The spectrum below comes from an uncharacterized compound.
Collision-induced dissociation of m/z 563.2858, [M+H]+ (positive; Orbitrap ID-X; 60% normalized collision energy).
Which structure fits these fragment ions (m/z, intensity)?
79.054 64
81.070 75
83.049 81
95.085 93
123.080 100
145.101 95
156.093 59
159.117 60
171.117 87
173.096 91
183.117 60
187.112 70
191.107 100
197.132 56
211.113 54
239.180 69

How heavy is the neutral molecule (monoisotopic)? 562.2778. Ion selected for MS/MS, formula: C30H43O10+. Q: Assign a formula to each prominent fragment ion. 191.107 C12H15O2+, 173.096 C12H13O+, 145.101 C11H13+, 123.080 C8H11O+, 95.085 C7H11+. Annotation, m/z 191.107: C12H15O2+. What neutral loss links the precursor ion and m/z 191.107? C18H28O8. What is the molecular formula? C30H42O10. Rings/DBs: 10. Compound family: Prenol lipids / Diterpenoids. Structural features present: ester, ketone. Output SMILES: CCCC(=O)OC1C(C)CC2(OC(C)=O)C(=O)C3(C)C4CC(C)(C)C(OC(C)=O)C4C(=O)C3(C)C(OC(C)=O)C12.
